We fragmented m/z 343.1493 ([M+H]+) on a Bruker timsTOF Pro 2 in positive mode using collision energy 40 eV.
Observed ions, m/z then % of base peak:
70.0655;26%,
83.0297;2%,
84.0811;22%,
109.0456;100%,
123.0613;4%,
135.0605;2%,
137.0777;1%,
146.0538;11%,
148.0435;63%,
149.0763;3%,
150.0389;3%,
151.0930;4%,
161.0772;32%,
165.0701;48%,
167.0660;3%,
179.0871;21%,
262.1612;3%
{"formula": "C16H23FN2O3S", "fragments": "161.0772 C11H10F+; 148.0435 C5H10NO2S+; 109.0456 C7H6F+; 84.0811 C5H10N+; 70.0655 C4H8N+", "diagnostic_ions": "109.0456 = fluorobenzyl, 70.0655 = pyrrolinium (proline/pyrrolidine immonium)", "smiles": "CC(CC(=O)N1CCCC1CS(N)(=O)=O)Cc1cccc(F)c1"}
